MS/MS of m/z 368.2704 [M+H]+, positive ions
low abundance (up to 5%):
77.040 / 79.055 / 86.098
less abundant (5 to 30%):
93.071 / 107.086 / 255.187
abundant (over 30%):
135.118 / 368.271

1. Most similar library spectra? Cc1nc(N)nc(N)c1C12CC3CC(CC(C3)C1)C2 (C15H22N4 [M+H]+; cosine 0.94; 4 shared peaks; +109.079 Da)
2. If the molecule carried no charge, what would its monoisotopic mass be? 367.2624
3. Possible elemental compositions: C23H33N3O (+2.1 ppm), C21H38NO2P (-2.4 ppm), C22H38ClNO (-2.9 ppm), C20H37N3OS (-7.1 ppm), C17H38ClN3O3 (+8.0 ppm); 18 CHNOPSFCl formulas within 10 ppm
4. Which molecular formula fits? C23H33N3O
5. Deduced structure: O=C(CNc1ccccc1NC12CC3CC(CC(C3)C1)C2)N1CCCCC1
6. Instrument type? Bruker timsTOF Pro 2
7. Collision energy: stepped 20/40/60 eV
8. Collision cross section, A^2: 195.6
